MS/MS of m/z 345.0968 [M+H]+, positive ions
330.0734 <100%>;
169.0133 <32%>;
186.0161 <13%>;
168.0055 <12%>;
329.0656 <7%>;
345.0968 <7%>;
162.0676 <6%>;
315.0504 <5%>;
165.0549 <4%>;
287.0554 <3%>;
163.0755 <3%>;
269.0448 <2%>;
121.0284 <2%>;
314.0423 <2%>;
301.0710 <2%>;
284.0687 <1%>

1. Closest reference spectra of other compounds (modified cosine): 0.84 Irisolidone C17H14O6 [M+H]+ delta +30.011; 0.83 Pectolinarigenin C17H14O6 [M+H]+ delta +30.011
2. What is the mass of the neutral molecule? 344.0896
3. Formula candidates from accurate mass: C18H16O7 (-0.2 ppm), C9H18FN4O7P (-0.6 ppm), C12H23ClFN2O2PS (+1.4 ppm), C16H22Cl2N2S (+4.2 ppm), C17H19F3S2 (+4.3 ppm); 50 CHNOPSFCl formulas within 5 ppm
4. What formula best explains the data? C18H16O7
5. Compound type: O-methylated flavonoids
6. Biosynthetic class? Shikimates and Phenylpropanoids; Flavonoids
7. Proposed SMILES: COc1ccc(-c2cc(=O)c3c(O)c(OC)c(O)cc3o2)cc1OC
8. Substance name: Eupatilin
9. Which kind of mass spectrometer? Orbitrap ID-X
10. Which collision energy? NCE 45%
